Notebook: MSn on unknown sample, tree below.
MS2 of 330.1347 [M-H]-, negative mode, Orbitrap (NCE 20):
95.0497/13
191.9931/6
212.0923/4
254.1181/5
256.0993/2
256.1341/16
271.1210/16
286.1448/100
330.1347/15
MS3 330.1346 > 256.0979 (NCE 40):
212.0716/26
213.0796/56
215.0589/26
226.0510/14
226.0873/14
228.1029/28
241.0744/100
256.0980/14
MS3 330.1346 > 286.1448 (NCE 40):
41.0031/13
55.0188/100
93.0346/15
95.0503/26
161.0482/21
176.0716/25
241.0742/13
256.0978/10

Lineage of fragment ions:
C18H20NO5- -(C3H6O2)-> C15H14NO3-
C18H20NO5- -(CO2)-> C17H20NO3-
Elemental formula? C18H21NO5
Compound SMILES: COc1cc2c(cc1OC)CN(C(C)c1ccc(C(=O)O)o1)CC2
